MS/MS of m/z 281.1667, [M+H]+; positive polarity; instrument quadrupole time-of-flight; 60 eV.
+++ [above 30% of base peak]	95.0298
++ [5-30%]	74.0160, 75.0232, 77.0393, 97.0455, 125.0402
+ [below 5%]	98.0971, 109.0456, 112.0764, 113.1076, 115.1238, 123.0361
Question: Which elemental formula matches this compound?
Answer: C15H21FN2O2
Question: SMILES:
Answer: CC1CN(C(=O)CCOc2ccc(F)cc2)CC(C)N1
